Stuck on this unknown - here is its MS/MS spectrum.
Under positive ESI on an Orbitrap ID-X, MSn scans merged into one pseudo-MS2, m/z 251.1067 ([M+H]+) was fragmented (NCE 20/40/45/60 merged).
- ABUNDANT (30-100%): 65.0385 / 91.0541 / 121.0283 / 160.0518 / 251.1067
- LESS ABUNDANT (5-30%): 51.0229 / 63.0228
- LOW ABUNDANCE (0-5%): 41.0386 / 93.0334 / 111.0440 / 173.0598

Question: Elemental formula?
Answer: C17H14O2
Question: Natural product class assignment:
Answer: Polyketides / Chromanes / Chromones
Question: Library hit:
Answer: 2-(2-Phenylethyl)chromone
Question: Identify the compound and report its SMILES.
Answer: c1(=O)cc(CCc2ccccc2)oc2ccccc12
